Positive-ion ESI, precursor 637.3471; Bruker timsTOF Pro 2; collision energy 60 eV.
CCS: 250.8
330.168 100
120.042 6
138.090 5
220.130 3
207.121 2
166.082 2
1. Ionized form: [2M+Na]+
2. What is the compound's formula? C17H25NO4
3. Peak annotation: 330.168 C17H25NNaO4+, 138.090 C8H12NO+, 120.042 C5H7NNaO+
4. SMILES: CC(C)(O)C(Oc1ccccc1)C(=O)NCC1CCCOC1
